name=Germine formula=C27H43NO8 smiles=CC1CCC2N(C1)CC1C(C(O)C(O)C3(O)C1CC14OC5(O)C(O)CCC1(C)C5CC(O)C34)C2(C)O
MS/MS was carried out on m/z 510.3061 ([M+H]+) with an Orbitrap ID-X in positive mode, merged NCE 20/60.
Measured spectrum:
112.1117[24]|154.1222[27]|438.2642[44]|456.2747[72]|474.2849[150]|492.2957[605]|510.3059[999]
